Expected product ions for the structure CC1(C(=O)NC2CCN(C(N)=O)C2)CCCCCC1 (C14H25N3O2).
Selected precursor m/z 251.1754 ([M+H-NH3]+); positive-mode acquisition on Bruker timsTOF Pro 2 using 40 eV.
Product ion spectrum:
68.051	7.8 "C4H6N+";
69.035	2.4 "C4H5O+";
69.070	100.0 "C5H9+";
70.066	35.2 "C4H8N+";
71.050	8.3 "C4H7O+";
83.087	5.0 "C6H11+";
84.044	12.9 "C4H6NO+";
85.040	50.9 "C3H5N2O+";
98.060	7.5 "C5H8NO+";
111.117	46.2 "C8H15+";
113.037	2.4;
113.071	40.2 "C5H9N2O+";
138.090	2.3 "C8H12NO+";
141.067	26.0 "C6H9N2O2+";
155.081	15.9 "C7H11N2O2+";
193.097	5.8 "C10H13N2O2+";
194.105	3.7 "C10H14N2O2+";
221.129	3.1 "C12H17N2O2+";
251.176	35.2 "C14H23N2O2+"
